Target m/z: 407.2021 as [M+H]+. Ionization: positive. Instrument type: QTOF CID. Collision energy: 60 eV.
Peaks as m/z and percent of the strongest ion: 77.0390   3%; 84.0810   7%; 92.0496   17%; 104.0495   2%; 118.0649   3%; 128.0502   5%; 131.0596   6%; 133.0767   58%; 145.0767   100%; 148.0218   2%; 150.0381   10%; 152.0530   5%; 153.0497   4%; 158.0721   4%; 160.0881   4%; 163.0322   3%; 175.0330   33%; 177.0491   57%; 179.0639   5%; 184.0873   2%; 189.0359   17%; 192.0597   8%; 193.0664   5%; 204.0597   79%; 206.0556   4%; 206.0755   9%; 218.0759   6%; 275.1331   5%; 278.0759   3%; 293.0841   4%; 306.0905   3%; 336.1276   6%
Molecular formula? C22H26N6S. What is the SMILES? Cc1sc2nc(CN3CCCC3)nc(NCc3nc4ccccc4n3C)c2c1C.
